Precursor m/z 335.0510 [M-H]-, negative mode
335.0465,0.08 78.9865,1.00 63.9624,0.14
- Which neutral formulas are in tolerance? C15H13FN2O4S (+0.8 ppm), C7H13Cl2F3N8 (-2.8 ppm), C18H12F4S (-3.9 ppm); 114 CHNOPSFCl formulas within 10 ppm
- Empirical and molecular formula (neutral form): C15H13FN2O4S
- SMILES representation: c1cc(-c2nc(-c3ccc(F)c(C)c3)no2)oc1CS(C)(=O)=O
- Instrument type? Bruker timsTOF Pro 2
- Which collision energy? 20 eV
- Collision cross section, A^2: 182.4
